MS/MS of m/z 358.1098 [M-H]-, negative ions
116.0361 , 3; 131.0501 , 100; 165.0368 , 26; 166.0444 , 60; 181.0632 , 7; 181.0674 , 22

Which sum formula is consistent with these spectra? C19H18FNO5
Formula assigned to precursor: C19H17FNO5-
Product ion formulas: 166.0444 C9H7FO2-; 165.0368 C9H6FO2-; 116.0361 C4H6NO3-
What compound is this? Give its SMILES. COc1ccc(-c2ccc(C(=O)N3CCOC(C(=O)O)C3)c(F)c2)cc1
MS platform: Bruker timsTOF Pro 2
Energy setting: 60 eV
Collision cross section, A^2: 210.2
